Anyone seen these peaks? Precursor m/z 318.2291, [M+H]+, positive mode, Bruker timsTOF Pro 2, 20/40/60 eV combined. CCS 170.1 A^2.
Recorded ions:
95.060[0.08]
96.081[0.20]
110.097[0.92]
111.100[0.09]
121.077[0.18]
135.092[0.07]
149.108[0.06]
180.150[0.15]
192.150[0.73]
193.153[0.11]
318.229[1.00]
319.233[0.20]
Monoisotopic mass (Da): 317.2216
From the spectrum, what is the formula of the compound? C17H27N5O
Structure, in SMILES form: CN(CCC#N)C(=O)CCN1CCCC(Cc2nccn2C)C1
